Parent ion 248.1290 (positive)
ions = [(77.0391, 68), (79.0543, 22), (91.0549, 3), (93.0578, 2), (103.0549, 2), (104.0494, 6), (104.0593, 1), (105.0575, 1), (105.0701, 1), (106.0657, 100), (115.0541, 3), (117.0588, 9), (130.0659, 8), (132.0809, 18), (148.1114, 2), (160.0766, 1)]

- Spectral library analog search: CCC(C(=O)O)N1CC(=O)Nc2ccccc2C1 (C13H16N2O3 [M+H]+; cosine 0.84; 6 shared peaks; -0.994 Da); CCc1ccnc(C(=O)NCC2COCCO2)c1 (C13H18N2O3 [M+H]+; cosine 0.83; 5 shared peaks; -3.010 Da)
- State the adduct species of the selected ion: [M+H]+
- Neutral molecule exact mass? 247.1208
- Identify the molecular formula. C14H17NO3
- Which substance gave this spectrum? 5-oxo-1-[4-(propan-2-yl)phenyl]pyrrolidine-3-carboxylic acid
- Can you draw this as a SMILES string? CC(C)c1ccc(N2CC(C(=O)O)CC2=O)cc1
- Which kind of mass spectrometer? Bruker timsTOF Pro 2
- Energy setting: 60 eV
- Collision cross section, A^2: 160.3
